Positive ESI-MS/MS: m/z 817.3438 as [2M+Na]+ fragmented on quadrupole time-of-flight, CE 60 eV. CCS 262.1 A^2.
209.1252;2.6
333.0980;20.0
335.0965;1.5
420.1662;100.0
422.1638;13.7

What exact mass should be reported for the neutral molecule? 397.1768
Assigned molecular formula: C19H28ClN3O4
